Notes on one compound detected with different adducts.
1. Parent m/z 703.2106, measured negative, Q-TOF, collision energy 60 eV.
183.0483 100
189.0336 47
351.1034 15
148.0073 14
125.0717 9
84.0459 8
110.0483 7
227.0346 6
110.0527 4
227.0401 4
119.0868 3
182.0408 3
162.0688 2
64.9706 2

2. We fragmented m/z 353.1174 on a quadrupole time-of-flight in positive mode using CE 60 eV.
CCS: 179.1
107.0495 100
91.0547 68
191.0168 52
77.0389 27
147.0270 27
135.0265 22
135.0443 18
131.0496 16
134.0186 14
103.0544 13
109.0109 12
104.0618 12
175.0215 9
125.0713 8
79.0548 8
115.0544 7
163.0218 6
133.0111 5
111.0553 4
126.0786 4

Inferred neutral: 352.1089 from 703.2106 as [2M-H]-; 352.1101 from 353.1174 as [M+H]+
Formula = C16H20N2O5S
Fragments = from the [2M-H]- precursor, 189.0336 C6H9N2O3S-, 183.0483 C9H11O2S-, 125.0717 C6H9N2O-, 110.0483 C5H6N2O-, 84.0459 C4H6NO-
Smiles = Cc1noc(C)c1N(C)S(=O)(=O)c1cc(C(=O)O)ccc1C(C)C
Name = 3-[(3,5-dimethyl-1,2-oxazol-4-yl)(methyl)sulfamoyl]-4-(propan-2-yl)benzoic acid
